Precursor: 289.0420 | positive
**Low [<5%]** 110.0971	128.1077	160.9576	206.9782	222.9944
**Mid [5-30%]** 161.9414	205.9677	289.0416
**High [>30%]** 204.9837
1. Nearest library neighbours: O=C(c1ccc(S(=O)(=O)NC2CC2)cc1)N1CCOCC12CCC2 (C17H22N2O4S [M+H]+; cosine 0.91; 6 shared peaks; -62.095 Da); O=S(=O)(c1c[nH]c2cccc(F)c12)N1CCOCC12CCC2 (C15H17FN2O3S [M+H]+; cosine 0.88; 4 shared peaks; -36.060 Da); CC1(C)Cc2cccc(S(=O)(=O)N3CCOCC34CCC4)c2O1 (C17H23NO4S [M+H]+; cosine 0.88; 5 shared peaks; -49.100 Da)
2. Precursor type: [M+H]+
3. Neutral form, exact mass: 288.0335
4. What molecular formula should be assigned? C11H13ClN2O3S
5. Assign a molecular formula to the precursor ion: C11H14ClN2O3S+
6. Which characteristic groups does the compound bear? amide; morpholine; aryl chloride
7. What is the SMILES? O=C(c1snc(O)c1Cl)N1CCOCC12CCC2
8. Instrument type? Bruker timsTOF Pro 2
9. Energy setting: 20 eV
